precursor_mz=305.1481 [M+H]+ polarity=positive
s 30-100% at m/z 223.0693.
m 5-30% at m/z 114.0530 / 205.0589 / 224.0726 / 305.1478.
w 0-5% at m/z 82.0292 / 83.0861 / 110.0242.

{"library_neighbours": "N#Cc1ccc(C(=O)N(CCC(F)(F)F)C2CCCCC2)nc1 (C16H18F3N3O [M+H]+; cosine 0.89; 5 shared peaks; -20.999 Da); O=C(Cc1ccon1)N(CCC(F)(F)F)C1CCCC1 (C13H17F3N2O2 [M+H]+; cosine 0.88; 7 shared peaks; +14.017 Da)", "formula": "C14H19F3N2O2", "smiles": "O=C(Cc1ccon1)N(CCC(F)(F)F)C1CCCCC1", "instrument": "Bruker timsTOF Pro 2", "collision_energy": "20 eV", "ccs": "165.6"}
